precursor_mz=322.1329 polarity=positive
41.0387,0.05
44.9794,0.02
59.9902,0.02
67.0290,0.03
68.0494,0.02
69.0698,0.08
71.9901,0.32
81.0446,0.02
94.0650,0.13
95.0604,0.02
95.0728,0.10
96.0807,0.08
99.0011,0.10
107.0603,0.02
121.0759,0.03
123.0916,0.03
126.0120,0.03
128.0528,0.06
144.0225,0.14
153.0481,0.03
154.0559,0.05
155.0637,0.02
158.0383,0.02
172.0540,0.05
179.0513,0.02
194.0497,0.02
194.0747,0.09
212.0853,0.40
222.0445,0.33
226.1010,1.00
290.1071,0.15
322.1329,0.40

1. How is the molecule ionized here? [M+H]+
2. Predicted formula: C14H19N5O2S
3. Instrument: Orbitrap ID-X, MSn scans merged into one pseudo-MS2
4. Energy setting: NCE 20/30/40/60 merged
